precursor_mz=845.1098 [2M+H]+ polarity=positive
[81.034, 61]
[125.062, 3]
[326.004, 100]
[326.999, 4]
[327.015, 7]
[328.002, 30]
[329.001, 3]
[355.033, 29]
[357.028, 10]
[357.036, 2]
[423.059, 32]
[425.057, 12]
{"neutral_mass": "422.0503", "formula": "C19H16ClFN2O4S", "smiles": "CN(c1ccc(F)cc1)S(=O)(=O)c1ccc(Cl)c(C(=O)NCc2ccco2)c1", "name": "2-chloro-5-[(4-fluorophenyl)(methyl)sulfamoyl]-N-[(furan-2-yl)methyl]benzamide", "instrument": "Bruker timsTOF Pro 2", "collision_energy": "40 eV", "ccs": "267.0"}
